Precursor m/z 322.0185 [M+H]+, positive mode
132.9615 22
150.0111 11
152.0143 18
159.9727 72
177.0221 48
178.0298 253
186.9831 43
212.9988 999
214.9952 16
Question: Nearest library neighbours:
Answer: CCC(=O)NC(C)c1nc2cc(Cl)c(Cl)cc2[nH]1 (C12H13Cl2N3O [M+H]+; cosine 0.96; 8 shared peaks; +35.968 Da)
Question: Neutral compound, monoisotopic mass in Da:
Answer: 321.0106
Question: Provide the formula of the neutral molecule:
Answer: C11H13Cl2N3O2S
Question: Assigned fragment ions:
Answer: 212.9988 C9H7Cl2N2+; 186.9831 C7H5Cl2N2+; 177.0221 C9H6ClN2+
Question: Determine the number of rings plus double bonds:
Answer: 6
Question: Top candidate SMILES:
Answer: CCS(=O)(=O)NC(C)c1nc2cc(Cl)c(Cl)cc2[nH]1
Question: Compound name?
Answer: N-[1-(5,6-dichloro-1H-1,3-benzodiazol-2-yl)ethyl]ethane-1-sulfonamide
Question: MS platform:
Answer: Bruker timsTOF Pro 2
Question: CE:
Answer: 40 eV
Question: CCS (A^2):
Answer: 170.1
